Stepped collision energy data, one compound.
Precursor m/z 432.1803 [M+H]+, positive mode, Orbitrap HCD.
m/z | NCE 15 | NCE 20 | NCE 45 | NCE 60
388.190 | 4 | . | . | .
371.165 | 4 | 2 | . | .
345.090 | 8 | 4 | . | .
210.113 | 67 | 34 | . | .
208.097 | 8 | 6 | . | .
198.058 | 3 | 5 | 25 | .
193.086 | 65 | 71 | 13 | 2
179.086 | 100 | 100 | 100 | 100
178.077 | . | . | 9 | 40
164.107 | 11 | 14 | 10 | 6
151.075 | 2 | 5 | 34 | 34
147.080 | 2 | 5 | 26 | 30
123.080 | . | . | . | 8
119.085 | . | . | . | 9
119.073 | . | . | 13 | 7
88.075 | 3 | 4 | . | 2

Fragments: 210.113 C11H16NO3+; 193.086 C11H13O3+; 179.086 C14H11+; 178.077 C14H10+; 164.107 C10H14NO+; 151.075 C9H11O2+; 147.080 C10H11O+; 119.073 C8H9N+
Formula: C26H25NO5
Class: Organic acids and derivatives / Carboxylic acids and derivatives
Name: Fmoc-D-2,6-Dimethyltyrosine
Smiles: Cc1cc(O)cc(C)c1CC(NC(=O)OCC1c2ccccc2-c2ccccc21)C(=O)O
